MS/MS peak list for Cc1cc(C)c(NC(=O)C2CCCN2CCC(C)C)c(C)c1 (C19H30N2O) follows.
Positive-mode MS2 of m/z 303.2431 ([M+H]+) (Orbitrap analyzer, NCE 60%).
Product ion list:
41.038 / 3 | 43.054 / 4 | 70.065 / 26 | 71.085 / 2 | 84.080 / 100 | 140.143 / 54
